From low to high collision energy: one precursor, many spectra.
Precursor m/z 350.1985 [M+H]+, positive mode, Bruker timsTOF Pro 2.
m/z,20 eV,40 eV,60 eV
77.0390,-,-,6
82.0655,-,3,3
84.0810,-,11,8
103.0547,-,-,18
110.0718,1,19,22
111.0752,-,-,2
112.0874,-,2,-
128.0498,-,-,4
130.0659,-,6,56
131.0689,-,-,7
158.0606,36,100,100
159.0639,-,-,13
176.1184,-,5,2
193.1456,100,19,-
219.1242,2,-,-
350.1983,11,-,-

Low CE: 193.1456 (C10H17N4+) most intense. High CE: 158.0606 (C10H8NO+) most intense.
{"fragments": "193.1456 C10H17N4+, 158.0606 C10H8NO+, 130.0659 C9H8N+, 110.0718 C5H8N3+, 84.0810 C5H10N+", "formula": "C20H23N5O", "smiles": "Cc1ccc(NC2CCN(C(=O)c3c(C)[nH]c4ccccc34)CC2)nn1", "name": "6-methyl-N-[1-(2-methyl-1H-indole-3-carbonyl)piperidin-4-yl]pyridazin-3-amine"}
